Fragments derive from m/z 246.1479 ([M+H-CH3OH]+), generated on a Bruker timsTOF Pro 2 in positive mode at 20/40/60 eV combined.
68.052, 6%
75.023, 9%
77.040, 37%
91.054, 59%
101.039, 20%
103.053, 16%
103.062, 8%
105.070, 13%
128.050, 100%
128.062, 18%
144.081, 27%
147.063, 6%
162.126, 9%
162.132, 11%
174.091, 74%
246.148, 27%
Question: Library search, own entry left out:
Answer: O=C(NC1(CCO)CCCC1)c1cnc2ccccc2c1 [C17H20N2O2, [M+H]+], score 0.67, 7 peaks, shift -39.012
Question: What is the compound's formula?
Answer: C16H23NO3
Question: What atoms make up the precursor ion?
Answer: C15H20NO2+
Question: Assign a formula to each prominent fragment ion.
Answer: 174.091 C11H12NO+; 128.050 C9H6N+; 91.054 C7H7+
Question: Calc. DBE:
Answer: 6
Question: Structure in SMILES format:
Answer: COCCC(=O)N1CC(c2ccccc2)OCC1(C)C
Question: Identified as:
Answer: 1-(5,5-dimethyl-2-phenylmorpholin-4-yl)-3-methoxypropan-1-one
